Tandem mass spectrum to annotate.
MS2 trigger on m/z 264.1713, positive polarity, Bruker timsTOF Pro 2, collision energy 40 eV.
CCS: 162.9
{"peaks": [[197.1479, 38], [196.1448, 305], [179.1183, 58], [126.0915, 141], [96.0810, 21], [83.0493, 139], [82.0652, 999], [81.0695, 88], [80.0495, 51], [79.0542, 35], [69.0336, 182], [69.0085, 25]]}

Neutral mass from [M+H]+: 264.1713 - 1.0073 = 263.1640 Da.
7 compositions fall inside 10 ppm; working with C14H21N3O2 (+2.5 ppm; RDBE 6).
Major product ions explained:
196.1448 C10H18N3O+, loss of C4H4O
126.0915 C7H12NO+, loss of C7H10N2O
83.0493 C5H7O+, loss of C9H15N3O
82.0652 C5H8N+, loss of C9H14N2O2
69.0336 C4H5O+, loss of C10H17N3O
Assigned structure CCc1noc(CC2CCN(C(=O)C3CC3)CC2)n1; molecular formula C14H21N3O2.
